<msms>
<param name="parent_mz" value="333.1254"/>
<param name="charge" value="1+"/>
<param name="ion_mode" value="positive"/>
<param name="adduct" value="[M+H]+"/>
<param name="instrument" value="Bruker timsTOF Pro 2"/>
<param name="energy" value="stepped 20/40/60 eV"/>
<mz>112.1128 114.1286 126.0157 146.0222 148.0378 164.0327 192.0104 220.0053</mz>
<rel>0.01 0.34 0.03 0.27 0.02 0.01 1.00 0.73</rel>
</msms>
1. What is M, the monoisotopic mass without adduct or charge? 332.1170
2. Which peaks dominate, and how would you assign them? 220.0053 C8H5F3NOS+, 192.0104 C7H5F3NS+, 146.0222 C6H3F3N+, 114.1286 C7H16N+
3. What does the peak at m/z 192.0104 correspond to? C7H5F3NS+
4. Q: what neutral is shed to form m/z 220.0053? C7H15N
5. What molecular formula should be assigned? C15H19F3N2OS
6. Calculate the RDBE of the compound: 6
7. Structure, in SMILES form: CC1CC(C)CN(C(=O)CSc2ccc(C(F)(F)F)cn2)C1
